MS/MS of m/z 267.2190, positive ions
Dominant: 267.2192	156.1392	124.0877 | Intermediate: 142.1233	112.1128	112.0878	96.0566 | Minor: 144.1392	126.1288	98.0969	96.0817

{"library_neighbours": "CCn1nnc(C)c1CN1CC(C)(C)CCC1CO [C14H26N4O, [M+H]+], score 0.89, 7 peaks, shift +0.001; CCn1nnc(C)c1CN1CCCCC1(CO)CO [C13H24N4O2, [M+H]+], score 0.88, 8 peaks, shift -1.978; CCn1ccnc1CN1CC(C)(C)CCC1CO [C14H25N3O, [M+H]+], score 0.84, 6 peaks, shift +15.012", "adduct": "[M+H]+", "neutral_mass": "266.2107", "candidate_formulas": "C11H27FN4O2 (-0.3 ppm), C14H26N4O (+4.0 ppm), C7H23FN10 (+9.8 ppm)", "formula": "C14H26N4O", "fragments": "156.1392 C9H18NO+, 124.0877 C6H10N3+, 112.1128 C7H14N+", "groups": "alcohol; tertiary amine; piperidine", "name": "rac-2-[(2R,6R)-1-[(1-ethyl-4-methyl-1H-1,2,3-triazol-5-yl)methyl]-6-methylpiperidin-2-yl]ethan-1-ol", "smiles": "CCn1nnc(C)c1CN1C(C)CCCC1CCO", "instrument": "Bruker timsTOF Pro 2", "collision_energy": "20 eV"}
